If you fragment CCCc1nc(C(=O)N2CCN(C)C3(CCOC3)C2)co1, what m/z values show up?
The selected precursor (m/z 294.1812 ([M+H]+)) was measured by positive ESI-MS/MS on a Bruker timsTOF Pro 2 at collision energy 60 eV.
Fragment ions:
strong (>30%): 138.0553 [C7H8NO2+] 137.0710 [C7H9N2O+] 125.0713 [C6H9N2O+] 110.0606 [C6H8NO+] 83.0498 [C5H7O+]
medium (5-30%): 195.1138 [C10H15N2O2+] 167.1181 [C9H15N2O+] 166.0734 [C8H10N2O2+] 151.0871 [C8H11N2O+] 82.0657 [C5H8N+] 80.0500 [C5H6N+] 70.0657 [C4H8N+]
Ion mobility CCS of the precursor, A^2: 171.9
